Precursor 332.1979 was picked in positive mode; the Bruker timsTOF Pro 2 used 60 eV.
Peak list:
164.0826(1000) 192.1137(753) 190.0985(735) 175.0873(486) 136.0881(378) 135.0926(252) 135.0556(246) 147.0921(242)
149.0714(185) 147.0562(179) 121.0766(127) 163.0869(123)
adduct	[M+H]+
formula	C18H25N3O3
smiles	C(=O)(OCC)c1[nH]c(C2CCN(C(=O)C3CC=CC3)CC2)nc1C
